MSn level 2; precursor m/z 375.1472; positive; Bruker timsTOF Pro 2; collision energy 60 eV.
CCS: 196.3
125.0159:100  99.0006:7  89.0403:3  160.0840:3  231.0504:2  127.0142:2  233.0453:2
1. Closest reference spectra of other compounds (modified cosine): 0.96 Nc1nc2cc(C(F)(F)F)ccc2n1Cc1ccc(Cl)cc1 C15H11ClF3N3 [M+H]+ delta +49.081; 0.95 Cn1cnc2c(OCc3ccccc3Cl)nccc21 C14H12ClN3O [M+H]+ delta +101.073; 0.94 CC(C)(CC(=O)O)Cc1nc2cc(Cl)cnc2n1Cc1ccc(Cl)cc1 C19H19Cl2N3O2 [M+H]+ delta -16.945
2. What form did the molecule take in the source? [M+H]+
3. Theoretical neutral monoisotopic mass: 374.1397
4. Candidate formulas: C20H23ClN2O3 (+0.5 ppm), C16H19ClN8O (+7.7 ppm), C11H24F2N6O2S2 (+7.8 ppm), C24H23O2P (-9.7 ppm); 103 CHNOPSFCl formulas within 10 ppm
5. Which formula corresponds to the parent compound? C20H23ClN2O3
6. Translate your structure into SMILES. CC1(C)CC(NC(=O)c2ccc(=O)n(Cc3ccccc3Cl)c2)CCO1
